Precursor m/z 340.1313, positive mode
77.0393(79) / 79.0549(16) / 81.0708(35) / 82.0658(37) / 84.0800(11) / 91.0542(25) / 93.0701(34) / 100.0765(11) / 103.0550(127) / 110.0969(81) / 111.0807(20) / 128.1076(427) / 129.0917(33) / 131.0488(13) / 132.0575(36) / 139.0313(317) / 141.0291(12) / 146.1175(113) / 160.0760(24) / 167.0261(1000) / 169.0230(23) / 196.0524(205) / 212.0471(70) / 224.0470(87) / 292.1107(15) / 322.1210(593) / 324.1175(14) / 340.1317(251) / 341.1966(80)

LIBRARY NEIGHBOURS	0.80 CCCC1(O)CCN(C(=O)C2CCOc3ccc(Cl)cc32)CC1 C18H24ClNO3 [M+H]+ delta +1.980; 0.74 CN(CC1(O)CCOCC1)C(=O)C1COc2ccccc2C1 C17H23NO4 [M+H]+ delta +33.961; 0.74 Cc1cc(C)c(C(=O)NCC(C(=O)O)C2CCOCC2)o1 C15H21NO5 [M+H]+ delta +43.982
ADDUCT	[M+H]+
CANDIDATE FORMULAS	C17H22ClNO4 (+0.8 ppm), C18H17N3O4 (+6.2 ppm), C10H16F3N7O3 (-7.8 ppm); 59 CHNOPSFCl formulas within 10 ppm
FORMULA	C17H22ClNO4
FRAGMENTS	322.1210 C17H21ClNO3+; 167.0261 C9H8ClO+; 128.1076 C7H14NO+
NEUTRAL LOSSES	H2O (water) to 322.1210
DIAGNOSTIC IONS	77.0393 = phenyl
SMILES	O=C(Cc1cc(Cl)cc2c1OCC2)NCC(O)C1CCOCC1
INSTRUMENT	Bruker timsTOF Pro 2
COLLISION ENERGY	stepped 20/40/60 eV
CCS	181.9
